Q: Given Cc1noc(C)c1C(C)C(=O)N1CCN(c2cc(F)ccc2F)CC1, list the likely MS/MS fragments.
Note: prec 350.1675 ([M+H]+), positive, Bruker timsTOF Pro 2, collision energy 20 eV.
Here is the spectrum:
strong (>30%): 124.0760 [C7H10NO+] 199.1044 [C10H13F2N2+] 350.1681 [C18H22F2N3O2+]
medium (5-30%): 197.0888 [C10H11F2N2+]
weak (<5%): 82.0659 [C5H8N+] 307.1255 [C16H17F2N2O2+]
